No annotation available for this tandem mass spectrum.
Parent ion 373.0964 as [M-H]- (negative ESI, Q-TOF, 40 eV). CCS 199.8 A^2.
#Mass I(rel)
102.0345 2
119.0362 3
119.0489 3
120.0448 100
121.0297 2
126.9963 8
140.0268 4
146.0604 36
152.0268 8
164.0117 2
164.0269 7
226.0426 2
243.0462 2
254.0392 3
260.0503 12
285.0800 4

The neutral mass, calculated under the [M-H]- assumption, is 373.0964 + 1.0073 = 374.1037 Da.
145 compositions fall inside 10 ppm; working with C19H19ClN2O4 (+0.9 ppm; RDBE 11).
Explained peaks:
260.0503 C14H11ClNO2-, loss of C5H7NO2
164.0269 C9H7ClN-, loss of C10H11NO4
152.0268 C8H7ClN-, loss of C11H11NO4
146.0604 C9H8NO-, loss of C10H10ClNO3
120.0448 C7H6NO-, loss of C12H12ClNO3
Product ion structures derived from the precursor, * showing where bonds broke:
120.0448 *NC(=O)c1ccc(*)cc1
Record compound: 4-({[5-chloro-2-(morpholin-4-yl)phenyl]methyl}carbamoyl)benzoic acid [C19H19ClN2O4] O=C(O)c1ccc(C(=O)NCc2cc(Cl)ccc2N2CCOCC2)cc1
